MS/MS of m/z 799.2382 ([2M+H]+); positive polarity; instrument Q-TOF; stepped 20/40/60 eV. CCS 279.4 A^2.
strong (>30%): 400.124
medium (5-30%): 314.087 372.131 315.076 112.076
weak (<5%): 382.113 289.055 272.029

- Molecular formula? C19H18FN5O2S
- Groups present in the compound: amide; lactam; benzene ring; piperazine; thiophene; aryl fluoride
- Give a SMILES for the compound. CC1(C)C(=O)NCCN1C(=O)c1nc(-c2cccs2)n(-c2ccc(F)cc2)n1
- Which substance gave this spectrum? 4-[1-(4-fluorophenyl)-5-(thiophen-2-yl)-1H-1,2,4-triazole-3-carbonyl]-3,3-dimethylpiperazin-2-one
